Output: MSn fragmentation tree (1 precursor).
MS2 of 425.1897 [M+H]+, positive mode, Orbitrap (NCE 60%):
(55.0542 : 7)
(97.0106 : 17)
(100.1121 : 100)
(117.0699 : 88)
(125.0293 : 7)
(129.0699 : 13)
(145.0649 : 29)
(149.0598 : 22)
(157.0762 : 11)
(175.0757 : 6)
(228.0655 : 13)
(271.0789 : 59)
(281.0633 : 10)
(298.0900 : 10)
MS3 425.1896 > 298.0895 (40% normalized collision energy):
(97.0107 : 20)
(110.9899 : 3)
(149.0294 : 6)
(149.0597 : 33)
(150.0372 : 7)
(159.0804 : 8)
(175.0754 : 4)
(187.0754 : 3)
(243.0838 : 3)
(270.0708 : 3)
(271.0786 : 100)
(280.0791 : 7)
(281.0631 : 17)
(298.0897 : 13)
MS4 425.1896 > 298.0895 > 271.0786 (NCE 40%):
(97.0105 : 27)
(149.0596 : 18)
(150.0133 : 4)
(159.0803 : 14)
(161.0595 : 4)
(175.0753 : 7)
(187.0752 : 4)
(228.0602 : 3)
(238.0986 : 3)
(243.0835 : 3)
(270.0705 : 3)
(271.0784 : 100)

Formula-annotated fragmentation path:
C24H29N2O3S+ -(C7H13NO)-> C17H16NO2S+ -(CHN)-> C16H15O2S+
{"formula": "C24H28N2O3S", "smiles": "Cc1cc(C)c2c(=O)cc(C(=O)NCC(c3cccs3)N3CCCCCC3)oc2c1"}
